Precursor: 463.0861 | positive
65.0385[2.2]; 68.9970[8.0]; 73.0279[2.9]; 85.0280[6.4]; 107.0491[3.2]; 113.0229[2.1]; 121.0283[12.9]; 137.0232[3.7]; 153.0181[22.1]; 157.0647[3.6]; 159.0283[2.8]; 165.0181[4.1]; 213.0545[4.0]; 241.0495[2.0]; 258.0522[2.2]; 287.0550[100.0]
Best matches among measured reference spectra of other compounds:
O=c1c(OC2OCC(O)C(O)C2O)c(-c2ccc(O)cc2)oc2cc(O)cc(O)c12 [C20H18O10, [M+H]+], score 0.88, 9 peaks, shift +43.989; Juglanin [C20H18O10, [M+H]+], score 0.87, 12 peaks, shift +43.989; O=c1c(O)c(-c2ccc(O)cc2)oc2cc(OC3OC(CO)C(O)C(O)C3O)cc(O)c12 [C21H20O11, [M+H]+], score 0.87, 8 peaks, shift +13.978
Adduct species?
[M+H]+
Possible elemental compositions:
C27H20Cl2O3 (-0.3 ppm), C21H18O12 (-2.2 ppm), C28H15ClF4 (-2.2 ppm), C18H18F4N4O2S2 (-4.1 ppm); 213 CHNOPSFCl formulas within 5 ppm
Composition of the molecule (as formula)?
C21H18O12
Which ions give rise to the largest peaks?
287.0550 C15H11O6+, 165.0181 C8H5O4+, 153.0181 C7H5O4+, 85.0280 C4H5O2+, 68.9970 C3HO2+
What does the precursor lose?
C6H8O6 (an anhydro-hexuronic acid) to 287.0550
What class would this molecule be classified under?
Phenylpropanoids and polyketides / Flavonoids
From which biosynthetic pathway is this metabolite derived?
Shikimates and Phenylpropanoids > Flavonoids > Flavonols
Structure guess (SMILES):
O=C(O)C1OC(Oc2c(-c3ccc(O)cc3)oc3cc(O)cc(O)c3c2=O)C(O)C(O)C1O
Any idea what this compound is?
Kaempferol 3-O-glucuronide
Producer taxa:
Centella asiatica, Phaseolus vulgaris, Foeniculum vulgare and others
MS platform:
Orbitrap ID-X, MSn scans merged into one pseudo-MS2
Energy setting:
NCE 15/20/40/60 merged
